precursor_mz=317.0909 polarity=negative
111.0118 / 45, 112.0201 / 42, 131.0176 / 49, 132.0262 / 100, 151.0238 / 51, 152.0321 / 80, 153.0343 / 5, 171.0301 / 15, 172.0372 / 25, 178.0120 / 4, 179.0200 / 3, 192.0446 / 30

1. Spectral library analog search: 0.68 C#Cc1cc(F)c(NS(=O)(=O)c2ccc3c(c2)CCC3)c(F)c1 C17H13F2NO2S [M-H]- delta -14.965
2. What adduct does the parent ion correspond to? [M-H]-
3. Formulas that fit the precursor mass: C14H14F4N2O2 (-3.0 ppm), C9H20FN2O7P (-3.3 ppm), C13H15N6O2P (-3.9 ppm), C12H16F2N4O2S (+6.2 ppm), C11H15F5N2O3 (-6.6 ppm); 68 CHNOPSFCl formulas within 10 ppm
4. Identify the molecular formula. C14H14F4N2O2
5. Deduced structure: CN1C(=O)CCC1C(=O)Nc1cccc(C(F)C(F)(F)F)c1
6. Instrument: Bruker timsTOF Pro 2
7. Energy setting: 60 eV
8. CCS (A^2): 170.5
